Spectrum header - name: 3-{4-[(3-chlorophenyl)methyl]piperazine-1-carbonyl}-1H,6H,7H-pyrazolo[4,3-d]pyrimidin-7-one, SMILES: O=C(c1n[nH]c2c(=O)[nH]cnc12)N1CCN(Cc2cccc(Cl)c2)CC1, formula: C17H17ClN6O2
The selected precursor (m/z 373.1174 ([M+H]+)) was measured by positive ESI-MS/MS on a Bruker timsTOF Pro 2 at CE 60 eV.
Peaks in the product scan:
mass = 84.0695; 89.0398; 99.0006; 125.0161; 162.0417; 163.0259
Relative = 2; 14; 8; 100; 5; 26
label = C4H8N2+; C7H5+; -; C7H6Cl+; C6H4N5O+; C6H3N4O2+
